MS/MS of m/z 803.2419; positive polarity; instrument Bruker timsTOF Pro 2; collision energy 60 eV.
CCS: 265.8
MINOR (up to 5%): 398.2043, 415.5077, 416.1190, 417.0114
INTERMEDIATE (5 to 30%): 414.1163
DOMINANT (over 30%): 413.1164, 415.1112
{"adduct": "[2M+Na]+", "formula": "C19H20ClFN4O2", "rdbe": "11"}
